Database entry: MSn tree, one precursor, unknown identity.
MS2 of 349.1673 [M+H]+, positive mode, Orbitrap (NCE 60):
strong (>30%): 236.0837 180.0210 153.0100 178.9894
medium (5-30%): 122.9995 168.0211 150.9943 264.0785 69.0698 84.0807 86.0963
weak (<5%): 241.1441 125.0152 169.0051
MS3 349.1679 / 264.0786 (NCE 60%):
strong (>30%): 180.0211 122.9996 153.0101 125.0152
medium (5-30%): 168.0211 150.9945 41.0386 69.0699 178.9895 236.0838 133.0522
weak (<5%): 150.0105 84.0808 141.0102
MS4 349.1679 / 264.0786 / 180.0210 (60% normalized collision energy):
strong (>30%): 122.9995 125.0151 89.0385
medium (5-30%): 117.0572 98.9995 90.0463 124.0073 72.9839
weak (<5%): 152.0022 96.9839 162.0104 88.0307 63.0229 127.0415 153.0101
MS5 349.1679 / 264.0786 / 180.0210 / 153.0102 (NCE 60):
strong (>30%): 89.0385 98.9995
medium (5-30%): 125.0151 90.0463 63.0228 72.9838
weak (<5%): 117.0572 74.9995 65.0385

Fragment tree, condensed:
C19H26ClN2O2+, minus C5H11N gives C14H15ClNO2+, minus C5H8O gives C9H7ClNO+, minus CHN gives C8H6ClO+
Q: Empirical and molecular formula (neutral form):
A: C19H25ClN2O2
Q: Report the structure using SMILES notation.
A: O=C(Cc1c(Cl)cccc1C(=O)N1CCCCC1)N1CCCCC1
Q: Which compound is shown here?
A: 2-[2-chloro-6-(piperidine-1-carbonyl)phenyl]-1-(piperidin-1-yl)ethan-1-one
